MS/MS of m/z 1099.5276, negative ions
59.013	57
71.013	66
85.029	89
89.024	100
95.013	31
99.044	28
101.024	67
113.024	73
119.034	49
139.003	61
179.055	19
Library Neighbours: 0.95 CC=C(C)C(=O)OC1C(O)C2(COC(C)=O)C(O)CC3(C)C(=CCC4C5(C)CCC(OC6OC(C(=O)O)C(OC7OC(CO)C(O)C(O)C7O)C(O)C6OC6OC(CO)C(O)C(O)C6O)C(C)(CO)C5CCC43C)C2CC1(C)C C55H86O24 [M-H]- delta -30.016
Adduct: [M-H]-
Formula: C54H84O23
Precursor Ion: C54H83O23-
Diagnostic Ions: 113.024 = hexuronic-acid or hexose ring fragment, 59.013 = acetate or sugar cross-ring ion
Smiles: C12(C)CC3OC4C(O)C3(COC(=O)C(C)C(C)OC(C)=O)C(CC4(C)C)C1=CCC1C3(C)CCC(OC4OC(C(=O)O)C(OC5OC(CO)C(O)C(O)C5O)C(O)C4OC4OCC(O)C(O)C4O)C(C)(CO)C3CCC12C
Name: Sodium aescinate
Instrument: Orbitrap ID-X
Collision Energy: NCE 20/30/60 merged
